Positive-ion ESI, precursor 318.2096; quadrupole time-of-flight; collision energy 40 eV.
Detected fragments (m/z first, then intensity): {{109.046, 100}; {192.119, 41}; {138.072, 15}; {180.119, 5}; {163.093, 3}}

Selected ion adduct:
[M+H]+
Formula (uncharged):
C17H24FN5
Product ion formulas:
192.119 C12H15FN+; 138.072 C8H9FN+; 109.046 C7H6F+
Please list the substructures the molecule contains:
tertiary amine; benzene ring; aryl fluoride
What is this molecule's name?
N-[(1-tert-butyl-1H-1,2,3,4-tetrazol-5-yl)methyl]-N-[(3-fluorophenyl)methyl]cyclobutanamine
Putative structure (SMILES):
C(c1nnnn1C(C)(C)C)N(Cc1cccc(F)c1)C1CCC1
